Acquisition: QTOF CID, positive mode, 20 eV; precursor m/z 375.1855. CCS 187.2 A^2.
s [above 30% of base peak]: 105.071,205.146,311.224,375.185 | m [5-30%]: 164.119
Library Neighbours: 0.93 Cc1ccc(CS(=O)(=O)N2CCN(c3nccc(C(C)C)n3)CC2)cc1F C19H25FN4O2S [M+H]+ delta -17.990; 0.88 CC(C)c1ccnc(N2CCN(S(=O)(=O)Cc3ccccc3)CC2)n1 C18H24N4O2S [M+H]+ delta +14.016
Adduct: [M+H]+
Formula: C19H26N4O2S
Groups: sulfonamide, benzene ring, piperazine, pyrimidine
Name: 2-{4-[(3-methylphenyl)methanesulfonyl]piperazin-1-yl}-4-(propan-2-yl)pyrimidine
Smiles: Cc1cccc(CS(=O)(=O)N2CCN(c3nccc(C(C)C)n3)CC2)c1
